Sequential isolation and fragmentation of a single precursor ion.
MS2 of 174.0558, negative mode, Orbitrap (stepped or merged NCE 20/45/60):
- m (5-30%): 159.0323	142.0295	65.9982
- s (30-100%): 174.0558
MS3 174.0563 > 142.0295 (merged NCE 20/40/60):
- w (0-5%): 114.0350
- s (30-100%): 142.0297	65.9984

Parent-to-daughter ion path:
C10H8NO2- -(CH4O)-> C9H4NO-
{"adduct": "[M-H]-", "formula": "C10H9NO2", "np_class": "Alkaloids > Tryptophan alkaloids", "smiles": "COC(=O)c1c[nH]c2ccccc12", "name": "Methyl indole-3-carboxylate"}
